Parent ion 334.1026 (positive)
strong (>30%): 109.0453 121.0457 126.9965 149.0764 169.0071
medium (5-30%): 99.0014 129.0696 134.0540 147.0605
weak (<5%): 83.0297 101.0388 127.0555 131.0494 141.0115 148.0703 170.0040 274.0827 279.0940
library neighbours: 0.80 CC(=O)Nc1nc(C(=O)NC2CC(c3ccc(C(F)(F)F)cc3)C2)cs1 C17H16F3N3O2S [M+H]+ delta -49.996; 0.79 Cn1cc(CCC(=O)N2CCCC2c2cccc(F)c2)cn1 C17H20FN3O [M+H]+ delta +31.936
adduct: [M+H]+
neutral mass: 333.0947
formula: C16H16FN3O2S
precursor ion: C16H17FN3O2S+
groups: amide; benzene ring; thiazole; aryl fluoride
smiles: CC(=O)Nc1nc(C(=O)NCC2(c3ccc(F)cc3)CC2)cs1
name: 2-acetamido-N-{[1-(4-fluorophenyl)cyclopropyl]methyl}-1,3-thiazole-4-carboxamide
instrument: Bruker timsTOF Pro 2
collision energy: 40 eV
ccs: 178.4
